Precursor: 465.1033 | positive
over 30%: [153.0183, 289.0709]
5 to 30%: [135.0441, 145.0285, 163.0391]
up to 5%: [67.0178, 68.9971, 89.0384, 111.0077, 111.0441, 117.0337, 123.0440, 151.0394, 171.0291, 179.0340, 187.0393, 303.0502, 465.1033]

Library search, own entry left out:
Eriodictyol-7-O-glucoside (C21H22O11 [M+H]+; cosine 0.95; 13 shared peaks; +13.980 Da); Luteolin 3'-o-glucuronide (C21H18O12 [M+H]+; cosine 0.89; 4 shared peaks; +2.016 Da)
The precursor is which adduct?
[M+H]+
Mass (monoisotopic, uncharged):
464.0955
Formula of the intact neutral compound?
C21H20O12
Detected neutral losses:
C6H8O6 (an anhydro-hexuronic acid) to 289.0709
What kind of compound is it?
Flavonoids / Flavonoid glycosides
Translate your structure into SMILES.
O=C1CC(c2ccc(O)c(O)c2)Oc2cc(OC3OC(C(=O)O)C(O)C(O)C3O)cc(O)c21
Identified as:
Eriodictyol 7-O-glucuronide
Which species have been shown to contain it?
Chrysanthemum x morifolium, Chrysanthemum indicum
Instrument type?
Orbitrap ID-X
Collision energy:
NCE 15/20/60 merged
